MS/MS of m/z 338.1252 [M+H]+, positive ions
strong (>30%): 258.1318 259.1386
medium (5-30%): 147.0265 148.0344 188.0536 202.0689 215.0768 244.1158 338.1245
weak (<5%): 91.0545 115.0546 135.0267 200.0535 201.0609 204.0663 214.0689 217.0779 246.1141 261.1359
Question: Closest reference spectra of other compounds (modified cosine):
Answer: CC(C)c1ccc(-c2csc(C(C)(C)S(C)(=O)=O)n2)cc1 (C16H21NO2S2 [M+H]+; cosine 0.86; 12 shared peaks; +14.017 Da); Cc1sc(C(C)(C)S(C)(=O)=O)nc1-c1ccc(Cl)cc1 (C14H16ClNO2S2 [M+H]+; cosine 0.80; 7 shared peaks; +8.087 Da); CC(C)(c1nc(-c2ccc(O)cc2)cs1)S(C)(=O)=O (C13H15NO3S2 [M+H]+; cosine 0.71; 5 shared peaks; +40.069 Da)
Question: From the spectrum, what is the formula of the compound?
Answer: C17H23NO2S2
Question: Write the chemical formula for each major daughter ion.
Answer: 259.1386 C16H21NS+; 258.1318 C16H20NS+; 244.1158 C15H18NS+; 215.0768 C13H13NS+; 202.0689 C12H12NS+
Question: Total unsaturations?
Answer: 7
Question: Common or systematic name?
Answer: 2-(2-methanesulfonylpropan-2-yl)-4-[4-(2-methylpropyl)phenyl]-1,3-thiazole
Question: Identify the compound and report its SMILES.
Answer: CC(C)Cc1ccc(-c2csc(C(C)(C)S(C)(=O)=O)n2)cc1
Question: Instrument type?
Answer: Bruker timsTOF Pro 2
Question: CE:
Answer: 20/40/60 eV combined
Question: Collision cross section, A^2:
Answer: 184.3
